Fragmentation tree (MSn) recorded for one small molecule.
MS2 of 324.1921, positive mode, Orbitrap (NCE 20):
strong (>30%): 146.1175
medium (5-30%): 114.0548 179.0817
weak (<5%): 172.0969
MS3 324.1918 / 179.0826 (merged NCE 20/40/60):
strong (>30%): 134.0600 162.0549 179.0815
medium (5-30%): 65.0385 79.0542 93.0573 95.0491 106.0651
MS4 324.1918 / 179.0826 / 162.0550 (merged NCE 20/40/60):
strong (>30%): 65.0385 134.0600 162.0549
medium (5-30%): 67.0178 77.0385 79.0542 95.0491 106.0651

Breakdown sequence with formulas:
C16H26N3O4+, minus C7H15NO2 gives C9H11N2O2+, minus H3N gives C9H8NO2+
{"adduct": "[M+H]+", "formula": "C16H25N3O4", "smiles": "NC(=O)c1c(C)[nH]c(C(=O)N2CCOCC2CCOC)c1CC"}
